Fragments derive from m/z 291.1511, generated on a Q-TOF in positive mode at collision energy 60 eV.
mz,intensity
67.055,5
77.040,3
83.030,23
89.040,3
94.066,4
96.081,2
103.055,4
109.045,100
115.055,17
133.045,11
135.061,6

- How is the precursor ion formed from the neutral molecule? [M+H]+
- So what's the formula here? C16H19FN2O2
- For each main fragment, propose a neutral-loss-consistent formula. 135.061 C9H8F+, 133.045 C9H6F+, 109.045 C7H6F+, 103.055 C8H7+, 67.055 C5H7+
- Rings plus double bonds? 8
- Structure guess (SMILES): N#CC1(C(=O)NC(CO)Cc2ccc(F)cc2)CCCC1
